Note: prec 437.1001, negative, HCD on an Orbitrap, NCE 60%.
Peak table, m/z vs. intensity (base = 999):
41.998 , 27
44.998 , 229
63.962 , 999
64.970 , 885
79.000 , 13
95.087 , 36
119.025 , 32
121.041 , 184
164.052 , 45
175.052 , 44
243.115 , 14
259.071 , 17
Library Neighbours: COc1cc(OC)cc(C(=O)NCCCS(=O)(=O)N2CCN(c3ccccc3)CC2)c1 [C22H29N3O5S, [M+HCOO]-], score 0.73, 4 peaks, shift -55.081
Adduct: [M+HCOO]-
Formula: C16H19F3N2O4S
Precursor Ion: C17H20F3N2O6S-
Fragments: 121.041 C6H5N2O-, 119.025 C6H3N2O-, 95.087 C7H11-, 64.970 HO2S-, 63.962 O2S-
Groups: amide; sulfone; pyridine; trifluoromethyl
Smiles: O=C(NCc1ccc(OCC(F)(F)F)nc1)C1CC12CCS(=O)(=O)CC2
